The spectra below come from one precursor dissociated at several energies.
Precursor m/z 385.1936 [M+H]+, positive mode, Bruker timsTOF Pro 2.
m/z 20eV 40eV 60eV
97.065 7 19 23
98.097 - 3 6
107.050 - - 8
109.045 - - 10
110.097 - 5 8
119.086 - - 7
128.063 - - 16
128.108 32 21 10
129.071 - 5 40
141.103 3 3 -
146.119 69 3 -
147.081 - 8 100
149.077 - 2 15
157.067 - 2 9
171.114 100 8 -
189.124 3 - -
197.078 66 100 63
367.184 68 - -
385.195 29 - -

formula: C19H26F2N2O4
smiles: CN(CC1(O)CCOCC1)C(=O)NC1CCCc2cc(OC(F)F)ccc21
